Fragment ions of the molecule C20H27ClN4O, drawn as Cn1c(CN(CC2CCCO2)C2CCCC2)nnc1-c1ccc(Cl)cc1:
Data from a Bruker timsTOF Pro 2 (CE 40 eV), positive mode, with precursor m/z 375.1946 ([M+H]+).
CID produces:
**large, > 30 %** 114.0924, 182.1549
**medium, 5–30 %** 70.0666
